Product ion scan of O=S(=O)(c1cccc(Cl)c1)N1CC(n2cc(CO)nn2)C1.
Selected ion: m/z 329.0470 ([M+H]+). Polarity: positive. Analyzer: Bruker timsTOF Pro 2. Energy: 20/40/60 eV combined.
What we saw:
mz, relative abundance, annotation
74.016, 0.037, C6H2+
75.024, 0.082, C6H3+
80.050, 0.041, 
107.061, 0.134, 
108.057, 0.034, 
108.069, 0.086, C6H8N2+
111.000, 1.000, 
129.011, 0.030, 
139.006, 0.059, 
158.968, 0.026, C6H4ClOS+
174.962, 0.379, C6H4ClO2S+
230.004, 0.159, C9H9ClNO2S+
329.048, 0.194, C12H14ClN4O3S+
